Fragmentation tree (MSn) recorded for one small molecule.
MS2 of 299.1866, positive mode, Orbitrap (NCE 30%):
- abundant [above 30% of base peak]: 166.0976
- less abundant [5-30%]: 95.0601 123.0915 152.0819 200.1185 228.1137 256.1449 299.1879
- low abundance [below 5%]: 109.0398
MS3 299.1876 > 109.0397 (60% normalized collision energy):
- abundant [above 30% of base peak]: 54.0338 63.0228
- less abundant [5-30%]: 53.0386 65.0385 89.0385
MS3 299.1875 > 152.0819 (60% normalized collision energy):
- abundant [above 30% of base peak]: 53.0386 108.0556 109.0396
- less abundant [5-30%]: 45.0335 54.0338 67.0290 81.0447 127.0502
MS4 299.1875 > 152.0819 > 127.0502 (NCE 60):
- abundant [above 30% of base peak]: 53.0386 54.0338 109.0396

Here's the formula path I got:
C17H23N4O+ -(C12H18N2)-> C5H5N2O+
C17H23N4O+ -(C10H13N)-> C7H10N3O+
{"adduct": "[M+H]+", "formula": "C17H22N4O", "smiles": "Cc1cc(C(=O)N2CCN(C)C(Cc3ccccc3)C2)n[nH]1", "name": "2-benzyl-1-methyl-4-(3-methyl-1H-pyrazole-5-carbonyl)piperazine"}
